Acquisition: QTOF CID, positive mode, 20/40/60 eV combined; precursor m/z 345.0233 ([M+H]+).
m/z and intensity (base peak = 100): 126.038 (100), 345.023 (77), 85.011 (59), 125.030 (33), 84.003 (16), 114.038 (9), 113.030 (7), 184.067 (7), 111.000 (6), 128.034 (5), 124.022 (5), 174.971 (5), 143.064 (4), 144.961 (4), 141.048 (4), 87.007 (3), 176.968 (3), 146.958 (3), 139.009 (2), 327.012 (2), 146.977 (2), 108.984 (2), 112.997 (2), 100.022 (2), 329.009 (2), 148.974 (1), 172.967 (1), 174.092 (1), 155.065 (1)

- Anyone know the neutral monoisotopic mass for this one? 344.0153
- Which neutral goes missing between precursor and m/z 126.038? C8H7Cl2NO2
- Neutral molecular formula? C14H14Cl2N2O2S
- Proposed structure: Cc1nc(CCNC(=O)COc2cc(Cl)ccc2Cl)cs1
